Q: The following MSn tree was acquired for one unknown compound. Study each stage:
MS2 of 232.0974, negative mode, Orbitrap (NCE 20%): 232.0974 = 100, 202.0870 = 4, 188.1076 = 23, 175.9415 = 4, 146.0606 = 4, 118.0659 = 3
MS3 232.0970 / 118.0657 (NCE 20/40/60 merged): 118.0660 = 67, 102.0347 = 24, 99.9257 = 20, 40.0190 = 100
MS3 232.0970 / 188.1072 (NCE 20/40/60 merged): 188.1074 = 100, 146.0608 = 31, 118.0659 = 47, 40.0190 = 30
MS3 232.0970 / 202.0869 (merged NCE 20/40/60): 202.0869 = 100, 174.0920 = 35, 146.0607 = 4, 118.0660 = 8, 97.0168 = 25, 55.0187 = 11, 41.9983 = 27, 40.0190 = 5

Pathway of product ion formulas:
C13H14NO3-, minus C5H6O3 gives C8H8N-
C13H14NO3-, minus CO2 gives C12H14NO-
C13H14NO3-, minus CH2O gives C12H12NO2-
Question: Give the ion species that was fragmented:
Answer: [M-H]-
Question: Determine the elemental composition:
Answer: C13H15NO3
Question: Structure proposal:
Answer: CC(c1ccccc1)N1CC(C(=O)O)CC1=O
Question: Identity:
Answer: 5-oxo-1-(1-phenylethyl)pyrrolidine-3-carboxylic acid
